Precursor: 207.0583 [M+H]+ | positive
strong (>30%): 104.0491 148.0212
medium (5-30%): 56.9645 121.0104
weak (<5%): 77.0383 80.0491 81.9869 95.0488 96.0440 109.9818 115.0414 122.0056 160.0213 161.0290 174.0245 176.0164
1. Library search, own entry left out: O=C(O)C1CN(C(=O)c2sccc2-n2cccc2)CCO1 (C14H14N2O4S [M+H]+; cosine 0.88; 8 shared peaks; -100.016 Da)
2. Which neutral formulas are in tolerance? C9H12ClFO2 (+0.2 ppm), C8H12FO3P (+1.0 ppm), C10H10N2OS (-1.7 ppm), C7H8F2N2O3 (+3.5 ppm), C5H10F4N2S (+4.6 ppm); 6 CHNOPSFCl formulas within 5 ppm
3. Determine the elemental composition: C10H10N2OS
4. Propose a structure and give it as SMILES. CNC(=O)c1sccc1-n1cccc1
5. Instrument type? Orbitrap ID-X
6. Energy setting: 60% (normalized)
